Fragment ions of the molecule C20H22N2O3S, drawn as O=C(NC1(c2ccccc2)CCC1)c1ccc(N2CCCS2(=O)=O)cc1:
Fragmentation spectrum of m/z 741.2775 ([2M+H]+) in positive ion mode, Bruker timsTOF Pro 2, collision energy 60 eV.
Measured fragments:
strong (>30%): 241.0646 131.0860
medium (5-30%): 224.0380 103.0547
weak (<5%): 91.0546 106.0652
CCS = 260.5
